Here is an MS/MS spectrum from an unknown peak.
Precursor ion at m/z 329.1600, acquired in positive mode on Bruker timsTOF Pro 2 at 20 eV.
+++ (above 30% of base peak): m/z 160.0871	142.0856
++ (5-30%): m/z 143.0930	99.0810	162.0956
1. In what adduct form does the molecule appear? [M+H]+
2. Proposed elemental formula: C17H20N4O3
3. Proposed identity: methyl N-(1-{[4-(1H-pyrazol-3-yl)phenyl]carbamoyl}cyclopentyl)carbamate
4. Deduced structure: [nH]1ccc(-c2ccc(NC(=O)C3(NC(=O)OC)CCCC3)cc2)n1
